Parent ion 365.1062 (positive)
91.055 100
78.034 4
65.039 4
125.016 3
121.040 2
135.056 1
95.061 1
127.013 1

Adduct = [M+H]+
Neutral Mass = 364.0979
Formula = C21H17ClN2O2
Fragments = 91.055 C7H7+, 78.034 C5H4N+, 65.039 C5H5+
Diagnostic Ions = 125.016 = chlorobenzyl, 91.055 = benzyl/tropylium
Groups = amide, benzene ring, pyridine, aryl chloride
Smiles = C(=O)(C1Cc2cc(Cl)ccc2O1)N(Cc1ccccc1)c1ccccn1
Instrument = Bruker timsTOF Pro 2
Collision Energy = 60 eV
Ccs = 188.0
